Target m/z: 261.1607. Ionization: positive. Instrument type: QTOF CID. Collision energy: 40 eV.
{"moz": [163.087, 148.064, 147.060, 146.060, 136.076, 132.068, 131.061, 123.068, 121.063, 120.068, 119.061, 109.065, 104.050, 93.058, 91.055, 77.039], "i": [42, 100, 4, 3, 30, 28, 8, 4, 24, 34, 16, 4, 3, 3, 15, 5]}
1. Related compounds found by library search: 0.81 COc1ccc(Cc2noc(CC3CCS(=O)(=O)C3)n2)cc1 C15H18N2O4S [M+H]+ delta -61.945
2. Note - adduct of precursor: [M+H]+
3. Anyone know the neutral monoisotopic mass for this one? 260.1525
4. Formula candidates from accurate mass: C15H20N2O2 (+3.6 ppm), C10H20F4N2O (+8.6 ppm), C12H24N2O2S (-9.3 ppm); 9 CHNOPSFCl formulas within 10 ppm
5. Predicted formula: C15H20N2O2
6. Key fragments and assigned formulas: 163.087 C9H11N2O+; 148.064 C8H8N2O+; 136.076 C8H10NO+; 132.068 C8H8N2+; 120.068 C7H8N2+
7. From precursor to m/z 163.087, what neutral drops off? C6H10O
8. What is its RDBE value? 7
9. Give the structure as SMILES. CCC(C)Cc1nc(Cc2cccc(OC)c2)no1
